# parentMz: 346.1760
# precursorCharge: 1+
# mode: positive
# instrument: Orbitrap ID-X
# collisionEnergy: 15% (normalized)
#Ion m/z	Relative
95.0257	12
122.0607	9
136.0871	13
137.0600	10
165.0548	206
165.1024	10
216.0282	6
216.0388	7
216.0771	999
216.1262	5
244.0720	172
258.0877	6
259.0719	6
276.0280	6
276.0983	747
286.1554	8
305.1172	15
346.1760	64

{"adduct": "[M+H]+", "formula": "C18H23N3O4", "smiles": "CCC(CC)n1nccc1C(=O)NC(C(=O)OC)c1cccc(O)c1"}
